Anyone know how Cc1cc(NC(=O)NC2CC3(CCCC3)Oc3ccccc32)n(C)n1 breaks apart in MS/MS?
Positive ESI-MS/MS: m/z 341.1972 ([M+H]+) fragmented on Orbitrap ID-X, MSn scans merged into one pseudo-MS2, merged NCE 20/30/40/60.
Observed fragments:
+++ (30-100%): m/z 138.0662 112.0868 97.0634 107.0490
++ (5-30%): m/z 187.1117 96.0556 95.0603 145.0647 69.0447 110.0712 95.0491 77.0385
